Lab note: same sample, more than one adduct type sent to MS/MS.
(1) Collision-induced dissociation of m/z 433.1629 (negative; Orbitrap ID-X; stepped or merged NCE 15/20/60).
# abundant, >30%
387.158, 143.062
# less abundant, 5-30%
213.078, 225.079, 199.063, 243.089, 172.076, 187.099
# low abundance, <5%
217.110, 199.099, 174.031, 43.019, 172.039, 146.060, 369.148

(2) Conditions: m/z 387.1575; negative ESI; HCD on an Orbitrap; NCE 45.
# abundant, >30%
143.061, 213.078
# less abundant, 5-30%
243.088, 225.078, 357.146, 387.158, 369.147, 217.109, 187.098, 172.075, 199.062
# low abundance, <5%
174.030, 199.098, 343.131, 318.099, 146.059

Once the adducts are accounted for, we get 388.1647 from 433.1629 as [M+HCOO]-; 388.1648 from 387.1575 as [M-H]-.
Question: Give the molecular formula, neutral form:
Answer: C21H20N6O2
Question: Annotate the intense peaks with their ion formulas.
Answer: from the [M+HCOO]- precursor, 387.158 C21H19N6O2-; 225.079 C12H9N4O-; 213.078 C11H9N4O-; 199.063 C10H7N4O-; 143.062 C9H7N2-
Question: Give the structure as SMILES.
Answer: c1ccccc1-c1[nH]ncc1C(=O)Nc1ccc2nc(N3CCOCC3)[nH]c2c1
